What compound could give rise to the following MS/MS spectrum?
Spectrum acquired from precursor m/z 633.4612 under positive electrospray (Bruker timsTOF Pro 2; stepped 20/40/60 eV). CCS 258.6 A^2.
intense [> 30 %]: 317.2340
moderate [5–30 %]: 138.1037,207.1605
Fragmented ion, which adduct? [2M+H]+. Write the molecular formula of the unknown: C18H28N4O. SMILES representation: C1CCc2nnc(C3CCCN3C(=O)C3CCCCC3)n2CC1. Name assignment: 1-cyclohexanecarbonyl-2-{5H,6H,7H,8H,9H-[1,2,4]triazolo[4,3-a]azepin-3-yl}pyrrolidine.
